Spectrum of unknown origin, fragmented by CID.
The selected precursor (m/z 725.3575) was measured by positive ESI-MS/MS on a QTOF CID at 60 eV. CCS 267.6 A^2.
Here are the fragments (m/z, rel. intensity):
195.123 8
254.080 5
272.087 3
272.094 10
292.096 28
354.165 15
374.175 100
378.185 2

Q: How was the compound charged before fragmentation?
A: [2M+Na]+
Q: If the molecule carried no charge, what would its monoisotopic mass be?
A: 351.1846
Q: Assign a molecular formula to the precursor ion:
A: C38H52F2N2NaO8+
Q: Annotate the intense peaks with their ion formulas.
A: 292.096 C13H16FNNaO4+
Q: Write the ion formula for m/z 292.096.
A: C13H16FNNaO4+
Q: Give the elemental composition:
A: C19H26FNO4
Q: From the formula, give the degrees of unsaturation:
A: 7
Q: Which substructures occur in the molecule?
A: amide; alcohol; methoxy; benzene ring; pyrrolidine
Q: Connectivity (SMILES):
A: COc1ccc(C(=O)N2CCC(F)(CO)C2)c(OC2CCCCC2)c1
